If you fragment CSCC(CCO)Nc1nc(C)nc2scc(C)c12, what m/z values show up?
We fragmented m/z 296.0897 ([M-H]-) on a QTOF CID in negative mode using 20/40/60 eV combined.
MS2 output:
109.0462|2  126.9948|3  173.0063|3  178.0455|73 [C8H8N3S-]  216.0553|3  218.0749|7  248.0872|48  296.0888|100
